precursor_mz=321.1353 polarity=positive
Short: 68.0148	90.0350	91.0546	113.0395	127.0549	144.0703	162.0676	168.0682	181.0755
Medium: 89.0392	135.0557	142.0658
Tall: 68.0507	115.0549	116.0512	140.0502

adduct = [M+H]+
neutral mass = 320.1273
candidate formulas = C9H18FN8O2P (+1.8 ppm), C18H16N4O2 (+2.2 ppm), C15H26ClO3P (-8.7 ppm); 51 CHNOPSFCl formulas within 10 ppm
formula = C18H16N4O2
groups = amide, nitrile, benzene ring, pyrimidine
smiles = N#Cc1cccc(C2(NC(=O)c3cc(=O)[nH]c(C4CC4)n3)CC2)c1
instrument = Bruker timsTOF Pro 2
collision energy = 60 eV
ccs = 188.0
